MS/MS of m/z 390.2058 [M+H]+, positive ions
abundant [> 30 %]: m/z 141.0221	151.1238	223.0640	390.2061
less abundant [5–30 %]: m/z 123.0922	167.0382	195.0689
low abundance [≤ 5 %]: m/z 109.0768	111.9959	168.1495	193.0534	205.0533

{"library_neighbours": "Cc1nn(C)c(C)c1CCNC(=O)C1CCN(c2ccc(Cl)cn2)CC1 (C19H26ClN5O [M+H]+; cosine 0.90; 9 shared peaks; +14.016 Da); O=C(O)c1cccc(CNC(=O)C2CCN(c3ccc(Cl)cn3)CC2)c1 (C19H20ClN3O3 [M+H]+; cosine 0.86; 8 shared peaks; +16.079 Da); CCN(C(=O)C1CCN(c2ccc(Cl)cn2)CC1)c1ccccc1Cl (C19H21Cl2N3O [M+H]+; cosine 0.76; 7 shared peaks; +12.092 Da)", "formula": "C20H28ClN5O", "fragments": "223.0640 C11H12ClN2O+, 151.1238 C9H15N2+, 141.0221 C6H6ClN2+", "smiles": "Cc1nn(C)c(C)c1CC(C)NC(=O)C1CCN(c2ccc(Cl)cn2)CC1", "instrument": "Bruker timsTOF Pro 2", "collision_energy": "20/40/60 eV combined", "ccs": "183.9"}
